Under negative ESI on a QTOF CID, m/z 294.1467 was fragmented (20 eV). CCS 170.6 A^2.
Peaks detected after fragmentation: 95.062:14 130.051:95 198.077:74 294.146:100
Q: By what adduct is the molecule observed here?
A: [M-H]-
Q: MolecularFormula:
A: C14H21N3O4
Q: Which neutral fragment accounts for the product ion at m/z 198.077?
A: C5H8N2
Q: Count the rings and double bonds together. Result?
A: 6
Q: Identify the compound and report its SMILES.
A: Cc1cc(C)n(C(C)CC(=O)N2CCOC(C(=O)O)C2)n1
